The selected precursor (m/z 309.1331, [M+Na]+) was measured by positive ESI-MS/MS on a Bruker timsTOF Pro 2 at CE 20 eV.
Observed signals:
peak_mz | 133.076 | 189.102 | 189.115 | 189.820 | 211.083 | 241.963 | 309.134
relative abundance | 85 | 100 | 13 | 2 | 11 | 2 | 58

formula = C15H18N4O2
smiles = n1oc(CC)nc1CN1CC(C)C(=O)Nc2ccccc21
